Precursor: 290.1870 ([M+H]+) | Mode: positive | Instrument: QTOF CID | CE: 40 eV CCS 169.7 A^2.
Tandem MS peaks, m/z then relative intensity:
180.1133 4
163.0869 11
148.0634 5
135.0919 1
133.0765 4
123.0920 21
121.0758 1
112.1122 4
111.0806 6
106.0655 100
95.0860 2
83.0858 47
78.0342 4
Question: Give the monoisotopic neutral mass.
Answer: 289.1790
Question: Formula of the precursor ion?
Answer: C16H24N3O2+
Question: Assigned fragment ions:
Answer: 163.0869 C9H11N2O+, 123.0920 C7H11N2+, 111.0806 C7H11O+, 106.0655 C7H8N+, 83.0858 C6H11+
Question: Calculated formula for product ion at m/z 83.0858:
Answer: C6H11+
Question: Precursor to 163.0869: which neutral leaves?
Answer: C7H13NO
Question: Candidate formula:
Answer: C16H23N3O2
Question: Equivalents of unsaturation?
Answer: 7
Question: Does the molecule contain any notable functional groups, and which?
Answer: amide; pyridine
Question: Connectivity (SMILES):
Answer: CC(NC(=O)CNC(=O)C1CCCCC1)c1ccccn1
